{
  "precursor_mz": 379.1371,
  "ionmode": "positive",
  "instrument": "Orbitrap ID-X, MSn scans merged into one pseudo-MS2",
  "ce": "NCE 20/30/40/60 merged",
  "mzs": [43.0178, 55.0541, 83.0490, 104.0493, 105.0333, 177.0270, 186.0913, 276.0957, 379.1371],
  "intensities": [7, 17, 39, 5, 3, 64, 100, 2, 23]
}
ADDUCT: [M+H]+
CANDIDATE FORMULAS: C10H21F3N6O4S (+0.3 ppm), C18H17F3N4O2 (-1.4 ppm), C13H27ClO10 (+1.5 ppm), C15H24ClFN4O2S (+1.5 ppm); 64 CHNOPSFCl formulas within 5 ppm
FORMULA: C18H17F3N4O2
FRAGMENTS: 186.0913 C12H12NO+; 177.0270 C6H4F3N2O+; 43.0178 C2H3O+
SMILES: Cc1oc(-c2ccccc2)nc1CCNC(=O)c1cn(C)nc1C(F)(F)F
